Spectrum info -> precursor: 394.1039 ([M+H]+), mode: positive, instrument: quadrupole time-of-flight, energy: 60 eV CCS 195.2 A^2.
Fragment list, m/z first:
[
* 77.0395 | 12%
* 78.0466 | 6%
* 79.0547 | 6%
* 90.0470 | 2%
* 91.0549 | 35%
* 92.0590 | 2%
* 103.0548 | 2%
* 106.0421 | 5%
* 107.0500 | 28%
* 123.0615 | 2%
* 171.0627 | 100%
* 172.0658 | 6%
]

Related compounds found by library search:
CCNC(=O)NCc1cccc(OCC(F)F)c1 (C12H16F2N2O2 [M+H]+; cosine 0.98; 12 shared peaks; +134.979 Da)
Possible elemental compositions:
C18H17F2N3O3S (+1.9 ppm), C11H21ClFN3O9 (+4.0 ppm), C18H20ClF4NS (+6.4 ppm), C13H20FN5O4S2 (+6.5 ppm); 160 CHNOPSFCl formulas within 10 ppm
Which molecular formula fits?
C18H17F2N3O3S
Functional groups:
sulfone; benzene ring; pyrimidine
Tentative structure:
c12cc(S(C)(=O)=O)ccc1ncnc2NCc1cccc(OCC(F)F)c1
